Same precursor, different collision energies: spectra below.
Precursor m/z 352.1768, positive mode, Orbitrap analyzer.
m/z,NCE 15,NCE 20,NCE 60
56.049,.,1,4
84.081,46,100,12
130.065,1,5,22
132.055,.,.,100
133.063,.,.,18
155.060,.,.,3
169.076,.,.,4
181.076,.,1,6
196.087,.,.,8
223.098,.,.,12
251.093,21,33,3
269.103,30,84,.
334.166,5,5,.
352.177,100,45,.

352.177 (C19H22N5O2+) is most intense at low collision energy but is overtaken by 132.055 (C7H6N3+) at high collision energy.
1. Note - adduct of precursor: [M+H]+
2. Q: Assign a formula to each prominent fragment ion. 251.093 C14H11N4O+, 223.098 C13H11N4+, 133.063 C7H7N3+, 132.055 C7H6N3+, 130.065 C9H8N+, 84.081 C5H10N+
3. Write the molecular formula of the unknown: C19H21N5O2
4. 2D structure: c1(NCc2cnc3ccnn3c2)cccc(C(=O)N2CCCC(O)C2)c1
5. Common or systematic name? 1-{3-[({pyrazolo[1,5-a]pyrimidin-6-yl}methyl)amino]benzoyl}piperidin-3-ol
